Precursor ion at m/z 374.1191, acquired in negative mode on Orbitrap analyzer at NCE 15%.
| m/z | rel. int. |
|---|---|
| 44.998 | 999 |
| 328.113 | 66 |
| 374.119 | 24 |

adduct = [M+HCOO]-
neutral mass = 329.1198
candidate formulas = C13H22ClF2NO4 (+1.1 ppm), C9H21ClFN7OS (+2.5 ppm), C11H18F3N3O5 (+3.2 ppm), C17H19N3O2S (+3.3 ppm); 24 CHNOPSFCl formulas within 5 ppm
formula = C17H19N3O2S
smiles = Cn1cc(C(O)CNC(=O)NCc2cccs2)c2ccccc21
